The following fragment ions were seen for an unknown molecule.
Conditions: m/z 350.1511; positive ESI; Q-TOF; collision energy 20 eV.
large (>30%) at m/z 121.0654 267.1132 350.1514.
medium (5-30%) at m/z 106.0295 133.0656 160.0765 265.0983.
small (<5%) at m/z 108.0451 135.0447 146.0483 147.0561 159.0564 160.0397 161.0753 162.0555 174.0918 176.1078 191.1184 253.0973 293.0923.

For [M+H]+ the neutral molecule weighs 350.1511 - 1.0073 = 349.1438.
How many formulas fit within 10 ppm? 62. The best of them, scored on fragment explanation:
C20H19N3O3 +3.4 ppm, 98%
C10H17F2N9O3 +4.5 ppm, 96%
C15H20ClN7O +5.8 ppm, 97%
C20H19N3O3 (+3.4 ppm, RDBE 13) gives the best fit to the product ions.
Candidate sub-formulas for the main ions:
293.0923 C17H13N2O3+, loss of C3H7N
176.1078 C11H14NO+, loss of C9H6N2O2
160.0765 C10H10NO+, loss of C10H10N2O2
133.0656 C9H9O+, loss of C11H11N3O2
121.0654 C8H9O+, loss of C12H11N3O2; methoxybenzyl
Which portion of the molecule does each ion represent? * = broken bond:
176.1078 *N(Cc1ccc(OC)cc1)C1CC1
160.0765 *Oc1ccc(CN(*)C2CC2)cc1
121.0654 *Cc1ccc(OC)cc1
Identification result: N-cyclopropyl-N-[(4-methoxyphenyl)methyl]-5-(pyridin-3-yl)-1,2-oxazole-3-carboxamide (C20H19N3O3) with SMILES COc1ccc(CN(C(=O)c2cc(-c3cccnc3)on2)C2CC2)cc1.
